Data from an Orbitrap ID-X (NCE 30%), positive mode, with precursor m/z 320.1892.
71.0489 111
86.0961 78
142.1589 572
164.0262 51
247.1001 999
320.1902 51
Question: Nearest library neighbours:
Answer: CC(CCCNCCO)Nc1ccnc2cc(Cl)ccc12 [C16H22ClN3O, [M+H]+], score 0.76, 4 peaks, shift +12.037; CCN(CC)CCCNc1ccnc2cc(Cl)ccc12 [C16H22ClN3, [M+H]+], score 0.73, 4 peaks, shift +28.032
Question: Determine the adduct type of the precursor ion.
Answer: [M+H]+
Question: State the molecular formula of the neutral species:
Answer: C18H26ClN3
Question: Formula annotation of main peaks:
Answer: 247.1001 C14H16ClN2+, 142.1589 C9H20N+, 86.0961 C5H12N+
Question: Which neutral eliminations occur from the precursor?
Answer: C4H11N (diethylamine) to 247.1001
Question: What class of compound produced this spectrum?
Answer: Aminoquinolines and derivatives
Question: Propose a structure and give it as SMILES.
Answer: c1cc2c(NC(C)CCCN(CC)CC)ccnc2cc1Cl
Question: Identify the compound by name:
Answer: Chloroquine
